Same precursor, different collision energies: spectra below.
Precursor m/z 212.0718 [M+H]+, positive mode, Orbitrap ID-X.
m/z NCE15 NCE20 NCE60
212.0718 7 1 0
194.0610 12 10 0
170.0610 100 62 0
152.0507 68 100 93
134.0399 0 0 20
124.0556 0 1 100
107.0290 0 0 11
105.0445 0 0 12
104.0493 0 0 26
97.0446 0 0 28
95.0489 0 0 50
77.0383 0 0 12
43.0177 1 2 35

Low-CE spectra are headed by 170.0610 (C8H9FNO2+); high-CE spectra are headed by 124.0556 (C7H7FN+).
{"fragments": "194.0610 C10H9FNO2+, 170.0610 C8H9FNO2+, 152.0507 C8H7FNO+, 134.0399 C8H5FN+, 124.0556 C7H7FN+, 107.0290 C7H4F+, 104.0493 C7H6N+, 97.0446 C6H6F+", "formula": "C10H10FNO3", "smiles": "CC(=O)N(C)c1c(F)cccc1C(=O)O"}
